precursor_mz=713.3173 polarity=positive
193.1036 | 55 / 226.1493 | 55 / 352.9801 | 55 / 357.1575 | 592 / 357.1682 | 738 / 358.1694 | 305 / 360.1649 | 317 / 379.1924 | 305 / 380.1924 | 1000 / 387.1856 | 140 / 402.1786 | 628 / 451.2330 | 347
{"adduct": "[2M+H]+", "formula": "C20H24N2O2S", "smiles": "O=C(NC1CCCc2[nH]c(=O)ccc21)C1(c2cccs2)CCCCC1", "instrument": "Bruker timsTOF Pro 2", "collision_energy": "20 eV", "ccs": "264.4"}
